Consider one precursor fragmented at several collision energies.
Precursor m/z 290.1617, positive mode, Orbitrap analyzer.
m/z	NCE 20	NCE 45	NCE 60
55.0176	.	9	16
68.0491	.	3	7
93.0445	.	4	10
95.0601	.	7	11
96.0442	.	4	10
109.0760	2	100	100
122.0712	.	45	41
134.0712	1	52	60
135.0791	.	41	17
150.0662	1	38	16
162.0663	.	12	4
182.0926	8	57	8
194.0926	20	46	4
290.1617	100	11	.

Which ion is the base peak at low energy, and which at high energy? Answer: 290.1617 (C14H20N5O2+) and 109.0760 (C6H9N2+), respectively.
Precursor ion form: [M+H]+. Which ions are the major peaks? 194.0926 C9H12N3O2+, 182.0926 C8H12N3O2+, 162.0663 C8H8N3O+, 150.0662 C7H8N3O+, 135.0791 C7H9N3+, 134.0712 C7H8N3+, 122.0712 C6H8N3+, 109.0760 C6H9N2+. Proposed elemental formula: C14H19N5O2. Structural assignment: COC(=O)C1CCc2nnc(Cn3nc(C)cc3C)n2C1.
